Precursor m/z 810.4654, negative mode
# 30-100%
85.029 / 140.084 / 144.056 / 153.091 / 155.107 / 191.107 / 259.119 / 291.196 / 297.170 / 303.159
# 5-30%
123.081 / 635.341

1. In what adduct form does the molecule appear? [M-H]-
2. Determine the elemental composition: C43H65N5O10
3. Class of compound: Organooxygen compounds / Carbohydrates and carbohydrate conjugates
4. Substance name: Telithromycin
5. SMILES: CCC1OC(=O)C(C)C(=O)C(C)C(OC2OC(C)CC(N(C)C)C2O)C(C)(OC)CC(C)C(=O)C(C)C2N(CCCCn3cnc(-c4cccnc4)c3)C(=O)OC12C
6. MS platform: Orbitrap ID-X
7. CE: 30% (normalized)
